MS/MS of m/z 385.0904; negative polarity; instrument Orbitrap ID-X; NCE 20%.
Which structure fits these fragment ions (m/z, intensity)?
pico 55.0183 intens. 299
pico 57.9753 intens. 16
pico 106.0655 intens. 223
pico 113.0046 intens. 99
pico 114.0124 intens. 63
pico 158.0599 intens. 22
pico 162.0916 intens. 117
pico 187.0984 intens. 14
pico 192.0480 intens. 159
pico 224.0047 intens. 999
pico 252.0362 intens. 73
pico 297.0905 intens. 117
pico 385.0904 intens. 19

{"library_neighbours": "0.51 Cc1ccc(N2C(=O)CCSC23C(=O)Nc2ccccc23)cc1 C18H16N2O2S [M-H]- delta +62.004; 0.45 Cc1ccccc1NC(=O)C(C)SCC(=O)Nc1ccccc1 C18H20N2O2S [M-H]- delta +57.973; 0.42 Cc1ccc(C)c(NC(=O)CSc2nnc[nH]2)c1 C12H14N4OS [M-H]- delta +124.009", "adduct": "[M-H]-", "candidate_formulas": "C13H23FN2O6S2 (-1.2 ppm), C19H19ClN4OS (+2.2 ppm), C9H20ClFN10S2 (-2.5 ppm), C12H23Cl2F3N2O4 (-2.6 ppm); 85 CHNOPSFCl formulas within 5 ppm", "formula": "C19H19ClN4OS", "precursor_ion": "C19H18ClN4OS-", "fragments": "252.0362 C11H11ClN3S-, 224.0047 C9H7ClN3S-, 192.0480 C10H10NOS-, 55.0183 C3H3O-", "smiles": "Cc1ccc(NC(=O)C(C)Sc2nnc(C)n2-c2cccc(Cl)c2)cc1"}
